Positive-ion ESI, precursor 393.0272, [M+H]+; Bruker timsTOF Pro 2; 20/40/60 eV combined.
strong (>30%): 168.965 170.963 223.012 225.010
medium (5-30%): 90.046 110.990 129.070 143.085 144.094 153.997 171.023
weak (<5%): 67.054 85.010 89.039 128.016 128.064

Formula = C17H17BrN2O2S
Smiles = NC(=O)c1csc(C(=O)NC(c2ccc(Br)cc2)C2CCC2)c1
